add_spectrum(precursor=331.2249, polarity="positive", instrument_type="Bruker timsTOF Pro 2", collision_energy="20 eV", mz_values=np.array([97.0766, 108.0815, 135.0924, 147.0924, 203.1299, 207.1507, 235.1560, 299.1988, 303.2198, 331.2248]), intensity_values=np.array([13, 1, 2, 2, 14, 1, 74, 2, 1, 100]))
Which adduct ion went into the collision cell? [M+H]+. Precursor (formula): C17H27N6O+. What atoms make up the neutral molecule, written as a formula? C17H26N6O. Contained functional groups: methoxy, tertiary amine, pyrrolidine, imidazole. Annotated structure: COC1CC(c2nc(C)c(C)[nH]2)N(Cc2cn(CC3CC3)nn2)C1.
